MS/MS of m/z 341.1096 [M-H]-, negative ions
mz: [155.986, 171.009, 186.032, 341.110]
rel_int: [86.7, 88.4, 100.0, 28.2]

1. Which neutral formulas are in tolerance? C16H23ClN2O2S (0.0 ppm), C9H23ClN8S2 (-2.0 ppm), C17H15F5N2 (+3.9 ppm); 38 CHNOPSFCl formulas within 5 ppm
2. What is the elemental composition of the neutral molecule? C16H23ClN2O2S
3. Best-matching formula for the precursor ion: C16H22ClN2O2S-
4. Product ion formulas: 186.032 C8H9ClNO2-, 171.009 C7H6ClNO2-
5. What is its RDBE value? 6
6. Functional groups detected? methoxy; aniline nitrogen; benzene ring; aryl chloride
7. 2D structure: c1c(NC(=S)NC2CCCCCC2)c(OC)cc(Cl)c1OC
8. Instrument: Orbitrap ID-X
9. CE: NCE 20/30/60 merged
